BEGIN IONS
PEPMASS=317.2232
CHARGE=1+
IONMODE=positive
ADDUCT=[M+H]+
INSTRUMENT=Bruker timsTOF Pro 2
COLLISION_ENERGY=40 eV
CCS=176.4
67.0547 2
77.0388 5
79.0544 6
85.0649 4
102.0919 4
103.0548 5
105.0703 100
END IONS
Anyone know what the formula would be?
C19H28N2O2
2D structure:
CC(c1ccccc1)N(CC1CCC1)C(=O)NC1CCOCC1
Known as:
1-(cyclobutylmethyl)-3-(oxan-4-yl)-1-(1-phenylethyl)urea
